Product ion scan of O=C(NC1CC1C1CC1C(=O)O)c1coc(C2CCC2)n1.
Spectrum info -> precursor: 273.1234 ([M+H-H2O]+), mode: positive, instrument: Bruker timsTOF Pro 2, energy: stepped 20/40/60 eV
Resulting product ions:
mz 67.0547; I 6 / mz 77.0389; I 12 / mz 79.0544; I 8 / mz 94.0655; I 6 / mz 106.0659; I 3 / mz 107.0494; I 14 / mz 122.0238; I 4 / mz 122.0605; I 8 / mz 150.0554; I 100 / mz 164.0704; I 2 / mz 167.0813; I 4 / mz 231.1131; I 9 / mz 255.1133; I 7 / mz 273.1233; I 29
Ion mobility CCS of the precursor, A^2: 162.0
